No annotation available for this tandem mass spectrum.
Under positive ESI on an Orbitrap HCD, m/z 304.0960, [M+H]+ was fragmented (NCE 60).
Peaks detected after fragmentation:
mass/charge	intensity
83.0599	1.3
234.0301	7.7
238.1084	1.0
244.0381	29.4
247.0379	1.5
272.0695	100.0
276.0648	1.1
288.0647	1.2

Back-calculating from [M+H]+, 304.0960 - 1.0073 yields a neutral mass of 303.0887 Da.
formula_candidates=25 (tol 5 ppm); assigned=C14H14ClN5O; error=+0.1 ppm; rdbe=10
With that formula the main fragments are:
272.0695 C13H11ClN5+, loss of methanol (CH4O)
244.0381 C11H7ClN5+, loss of C3H8O
These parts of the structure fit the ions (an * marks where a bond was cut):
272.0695 *c1ccc(Cl)cc1Nc1ncnc2c1ncn2CC
244.0381 *c1ccc(Cl)cc1Nc1ncnc2c1ncn2*
Spectrum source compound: CCn1cnc2c(Nc3cc(Cl)ccc3OC)ncnc21, C14H14ClN5O.
